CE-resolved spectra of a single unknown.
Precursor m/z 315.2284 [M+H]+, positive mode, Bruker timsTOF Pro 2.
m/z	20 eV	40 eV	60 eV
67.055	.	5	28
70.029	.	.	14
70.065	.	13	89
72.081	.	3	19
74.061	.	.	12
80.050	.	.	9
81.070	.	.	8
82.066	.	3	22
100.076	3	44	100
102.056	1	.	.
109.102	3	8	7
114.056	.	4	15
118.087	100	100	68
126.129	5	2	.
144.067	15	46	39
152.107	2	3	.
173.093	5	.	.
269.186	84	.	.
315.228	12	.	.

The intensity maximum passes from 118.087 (C5H12NO2+) at low energy to 100.076 (C5H10NO+) at high energy.
Can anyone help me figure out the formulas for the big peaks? 269.186 C14H25N2O3+, 144.067 C6H10NO3+, 118.087 C5H12NO2+, 114.056 C5H8NO2+, 100.076 C5H10NO+, 82.066 C5H8N+, 74.061 C3H8NO+, 72.081 C4H10N+
Empirical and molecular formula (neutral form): C16H30N2O4
Can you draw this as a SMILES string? CCOC(CCNC(=O)N1CCOCC1CO)C1CCCC1
